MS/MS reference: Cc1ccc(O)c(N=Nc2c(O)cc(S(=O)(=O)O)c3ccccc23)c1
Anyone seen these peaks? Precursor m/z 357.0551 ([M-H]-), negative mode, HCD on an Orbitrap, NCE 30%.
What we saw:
over 30%: 63.9622 [O2S-], 236.0017 [C10H6NO4S-], 357.0534 [C17H13N2O5S-]. 5 to 30%: 170.0246, 171.0324, 172.0403, 293.0922. up to 5%: 159.0449, 221.9986 [C10H6O4S-], 234.9937 [C10H5NO4S-].
